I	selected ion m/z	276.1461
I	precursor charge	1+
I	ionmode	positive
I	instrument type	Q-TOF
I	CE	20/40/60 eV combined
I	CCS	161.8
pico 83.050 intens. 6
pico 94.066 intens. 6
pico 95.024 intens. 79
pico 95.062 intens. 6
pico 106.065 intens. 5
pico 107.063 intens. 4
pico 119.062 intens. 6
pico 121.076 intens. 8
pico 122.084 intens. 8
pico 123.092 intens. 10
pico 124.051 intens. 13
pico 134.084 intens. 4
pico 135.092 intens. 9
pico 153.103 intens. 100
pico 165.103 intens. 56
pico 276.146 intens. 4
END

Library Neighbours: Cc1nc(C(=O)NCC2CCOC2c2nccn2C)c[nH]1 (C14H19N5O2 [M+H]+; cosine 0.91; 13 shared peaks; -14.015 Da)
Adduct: [M+H]+
Neutral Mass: 275.1382
Candidate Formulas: C8H20F3N5S (-1.2 ppm), C13H17N5O2 (+2.2 ppm), C11H22N3O3P (-3.8 ppm), C8H17F4N5O (+6.9 ppm), C12H21NO6 (+7.0 ppm); 11 CHNOPSFCl formulas within 10 ppm
Formula: C13H17N5O2
Smiles: Cn1nccc1C1OCCC1CNC(=O)c1cc[nH]n1
